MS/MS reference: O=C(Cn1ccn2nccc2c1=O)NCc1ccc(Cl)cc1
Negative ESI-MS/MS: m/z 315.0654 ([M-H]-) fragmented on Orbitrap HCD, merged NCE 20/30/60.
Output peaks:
**s, over 30%** 134.0358 [C6H4N3O-], 148.0515 [C7H6N3O-], 315.0656 [C15H12ClN4O2-]
**m, 5 to 30%** 64.0187, 67.0297, 105.0327 [C5H3N3-], 108.0324, 166.0063 [C8H5ClNO-]
**w, up to 5%** 41.9981 [CNO-], 106.0406 [C5H4N3-], 121.0404, 135.9957
